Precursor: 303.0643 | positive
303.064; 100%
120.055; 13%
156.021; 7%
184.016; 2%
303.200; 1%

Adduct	[M+H]+
Neutral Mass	302.0571
Formula	C14H11ClN4O2
Groups	amide, methoxy, benzene ring, imidazole, aryl chloride
Smiles	COc1ccc(NC(=O)c2ccc3nccn3n2)cc1Cl
Instrument	Orbitrap ID-X
Collision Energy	NCE 20%
